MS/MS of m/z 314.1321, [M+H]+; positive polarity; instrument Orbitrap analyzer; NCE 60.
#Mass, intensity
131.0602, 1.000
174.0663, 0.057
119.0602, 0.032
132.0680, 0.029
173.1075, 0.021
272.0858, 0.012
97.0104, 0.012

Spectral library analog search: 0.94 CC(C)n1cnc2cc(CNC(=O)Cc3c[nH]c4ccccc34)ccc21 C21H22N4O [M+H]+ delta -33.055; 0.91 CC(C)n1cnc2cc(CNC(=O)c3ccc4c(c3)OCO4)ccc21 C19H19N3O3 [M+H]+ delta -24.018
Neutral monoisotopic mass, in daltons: 313.1249
Formulas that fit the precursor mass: C17H19N3OS (-0.2 ppm), C11H22Cl2FN5 (+3.8 ppm), C12H14F3N7 (-4.6 ppm); 15 CHNOPSFCl formulas within 5 ppm
Predicted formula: C17H19N3OS
What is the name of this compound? N-{[1-(PROPAN-2-YL)-1H-1,3-BENZODIAZOL-5-YL]METHYL}-2-(THIOPHEN-3-YL)ACETAMIDE
Please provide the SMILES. CC(C)n1cnc2cc(CNC(=O)Cc3ccsc3)ccc21
